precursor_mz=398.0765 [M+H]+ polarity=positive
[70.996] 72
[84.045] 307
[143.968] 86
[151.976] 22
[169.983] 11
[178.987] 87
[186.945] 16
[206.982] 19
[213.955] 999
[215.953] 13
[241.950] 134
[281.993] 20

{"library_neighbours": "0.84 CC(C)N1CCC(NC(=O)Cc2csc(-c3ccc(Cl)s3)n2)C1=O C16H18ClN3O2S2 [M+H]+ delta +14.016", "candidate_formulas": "C25H16ClNS (+0.1 ppm), C17H20ClN3O2S2 (+1.7 ppm), C12H20ClF4N3OS2 (+5.0 ppm); 200 CHNOPSFCl formulas within 10 ppm", "formula": "C17H20ClN3O2S2", "fragments": "241.950 C9H5ClNOS2+; 213.955 C8H5ClNS2+; 178.987 C8H5NS2+; 84.045 C4H6NO+", "smiles": "CC(C)(C)N1CC(NC(=O)Cc2csc(-c3ccc(Cl)s3)n2)CC1=O", "instrument": "Bruker timsTOF Pro 2", "collision_energy": "60 eV", "ccs": "200.1"}
